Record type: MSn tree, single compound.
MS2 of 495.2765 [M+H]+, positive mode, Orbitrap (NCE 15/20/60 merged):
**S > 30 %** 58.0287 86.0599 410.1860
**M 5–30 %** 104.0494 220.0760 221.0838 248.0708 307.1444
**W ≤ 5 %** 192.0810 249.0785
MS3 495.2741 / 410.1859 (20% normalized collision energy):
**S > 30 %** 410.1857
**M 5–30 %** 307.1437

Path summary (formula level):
C31H35N4O2+, minus C5H11N gives C26H24N3O2+
Q: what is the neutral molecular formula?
C31H34N4O2
Structural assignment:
CCN(C)C(=O)c1ccc2c(C(=Nc3ccc(CN4CCCCC4)cc3)c3ccccc3)c(O)[nH]c2c1
